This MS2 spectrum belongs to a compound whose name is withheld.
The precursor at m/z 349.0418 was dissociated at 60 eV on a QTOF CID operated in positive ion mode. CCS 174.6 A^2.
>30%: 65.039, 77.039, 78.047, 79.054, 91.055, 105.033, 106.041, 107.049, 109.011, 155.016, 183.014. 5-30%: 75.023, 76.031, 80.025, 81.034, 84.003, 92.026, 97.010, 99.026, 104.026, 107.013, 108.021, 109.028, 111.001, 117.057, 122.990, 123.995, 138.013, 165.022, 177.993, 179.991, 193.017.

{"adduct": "[M+H]+", "formula": "C16H13ClN2O3S", "rdbe": "11", "groups": "amide; sulfone; nitrile; benzene ring; aryl chloride", "smiles": "CN(C(=O)c1cccc(S(C)(=O)=O)c1)c1cc(Cl)ccc1C#N"}
